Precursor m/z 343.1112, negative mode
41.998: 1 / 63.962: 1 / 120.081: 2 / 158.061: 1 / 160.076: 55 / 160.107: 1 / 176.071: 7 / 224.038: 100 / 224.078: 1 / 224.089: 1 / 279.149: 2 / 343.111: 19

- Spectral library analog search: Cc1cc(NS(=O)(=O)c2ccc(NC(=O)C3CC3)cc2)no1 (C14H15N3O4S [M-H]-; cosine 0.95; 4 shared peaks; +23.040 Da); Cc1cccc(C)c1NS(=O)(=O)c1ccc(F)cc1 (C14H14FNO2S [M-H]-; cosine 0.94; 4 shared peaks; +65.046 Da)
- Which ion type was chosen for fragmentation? [M-H]-
- Which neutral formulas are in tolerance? C11H17FN8O2S (+1.6 ppm), C10H16N8O6 (-2.3 ppm), C18H20N2O3S (-2.9 ppm), C14H16N8OS (+4.9 ppm); 41 CHNOPSFCl formulas within 5 ppm
- Deduce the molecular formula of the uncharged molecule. C18H20N2O3S
- Annotated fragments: 224.038 C10H10NO3S-; 160.076 C10H10NO-
- Report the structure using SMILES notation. Cc1cccc(C)c1NS(=O)(=O)c1ccc(C2CNC(=O)C2)cc1
- MS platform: Orbitrap ID-X
- Energy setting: 45% (normalized)
